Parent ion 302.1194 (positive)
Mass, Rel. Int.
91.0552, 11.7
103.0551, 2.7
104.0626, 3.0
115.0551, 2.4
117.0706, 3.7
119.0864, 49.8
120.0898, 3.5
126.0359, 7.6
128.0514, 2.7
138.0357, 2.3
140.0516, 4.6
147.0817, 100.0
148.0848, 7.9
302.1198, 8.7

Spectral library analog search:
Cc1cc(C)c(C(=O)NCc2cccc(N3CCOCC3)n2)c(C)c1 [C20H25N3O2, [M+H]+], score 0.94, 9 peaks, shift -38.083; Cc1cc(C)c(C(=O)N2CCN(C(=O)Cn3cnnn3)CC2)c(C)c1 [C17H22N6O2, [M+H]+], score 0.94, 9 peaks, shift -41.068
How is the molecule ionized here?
[M+H]+
Elemental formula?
C17H16FNO3
Write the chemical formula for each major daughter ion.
140.0516 C7H7FNO+; 126.0359 C6H5FNO+; 104.0626 C8H8+
Compound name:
N-(2-fluoro-4-hydroxyphenyl)-5,6-dimethyl-2,3-dihydro-1-benzofuran-3-carboxamide
SMILES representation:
c1c(O)ccc(NC(=O)C2COc3cc(C)c(C)cc32)c1F
Instrument:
Bruker timsTOF Pro 2
Energy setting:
stepped 20/40/60 eV
CCS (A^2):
171.4
